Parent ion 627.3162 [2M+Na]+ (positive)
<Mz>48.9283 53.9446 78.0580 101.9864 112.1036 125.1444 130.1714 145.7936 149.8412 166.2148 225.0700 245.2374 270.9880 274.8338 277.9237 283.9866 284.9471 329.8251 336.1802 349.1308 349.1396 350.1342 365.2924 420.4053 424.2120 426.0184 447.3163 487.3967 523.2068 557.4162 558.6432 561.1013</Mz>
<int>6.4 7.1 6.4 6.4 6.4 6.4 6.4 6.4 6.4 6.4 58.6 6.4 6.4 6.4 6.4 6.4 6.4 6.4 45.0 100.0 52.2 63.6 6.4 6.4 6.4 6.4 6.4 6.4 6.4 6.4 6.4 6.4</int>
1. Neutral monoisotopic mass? 302.1630
2. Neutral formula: C17H22N2O3
3. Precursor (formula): C34H44N4NaO6+
4. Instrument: Bruker timsTOF Pro 2
5. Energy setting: 40 eV
6. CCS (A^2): 243.5
